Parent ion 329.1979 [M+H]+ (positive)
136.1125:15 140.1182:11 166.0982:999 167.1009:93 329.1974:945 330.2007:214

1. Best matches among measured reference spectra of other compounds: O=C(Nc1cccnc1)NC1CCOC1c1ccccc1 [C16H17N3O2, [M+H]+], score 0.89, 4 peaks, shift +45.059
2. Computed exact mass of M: 328.1899
3. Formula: C18H24N4O2
4. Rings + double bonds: 9
5. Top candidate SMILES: CCn1nc(C)c(NC(=O)C(=O)Nc2c(C)cc(C)cc2C)c1C
6. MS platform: Bruker timsTOF Pro 2
7. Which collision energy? 20 eV
8. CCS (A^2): 192.5
